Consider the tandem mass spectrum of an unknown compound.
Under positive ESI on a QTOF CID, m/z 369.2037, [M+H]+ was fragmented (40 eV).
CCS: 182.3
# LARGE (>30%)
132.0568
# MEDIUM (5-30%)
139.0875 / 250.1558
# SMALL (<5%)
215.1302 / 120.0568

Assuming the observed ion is [M+H]+, M is 369.2037 - 1.0073 = 368.1964 Da.
55 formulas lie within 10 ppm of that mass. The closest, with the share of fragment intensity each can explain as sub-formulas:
C19H24N6O2 +0.9 ppm, 100%
C16H25FN6O3 -2.2 ppm, 100%
C18H28N2O6 +4.6 ppm, 100%
Coverage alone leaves C19H24N6O2 and C18H28N2O6 tied. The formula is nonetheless C19H24N6O2 (+0.9 ppm, RDBE 11).
How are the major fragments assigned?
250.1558 C13H20N3O2+, loss of C6H5N3
215.1302 C12H15N4+, loss of C7H10N2O2
139.0875 C7H11N2O+, loss of C12H14N4O
132.0568 C7H6N3+, loss of C12H19N3O2
Formula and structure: C19H24N6O2; C1(c2nnc(C3CCOCC3)o2)CCCCN1Cc1cnc2cnccn12
